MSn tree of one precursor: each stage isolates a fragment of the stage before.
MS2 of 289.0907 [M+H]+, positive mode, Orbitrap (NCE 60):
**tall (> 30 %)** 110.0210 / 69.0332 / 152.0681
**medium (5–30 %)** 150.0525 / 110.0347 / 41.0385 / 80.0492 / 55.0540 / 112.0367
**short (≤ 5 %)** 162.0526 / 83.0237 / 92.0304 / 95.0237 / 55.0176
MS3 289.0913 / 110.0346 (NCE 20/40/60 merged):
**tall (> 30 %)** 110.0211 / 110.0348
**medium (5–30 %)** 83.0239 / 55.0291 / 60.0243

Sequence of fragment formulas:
C11H12F3N4O2+, minus C7H8F3NO gives C4H4N3O+
Formula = C11H11F3N4O2
Smiles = FC(F)(F)CN1CCC(c2nc(-c3cocn3)no2)C1
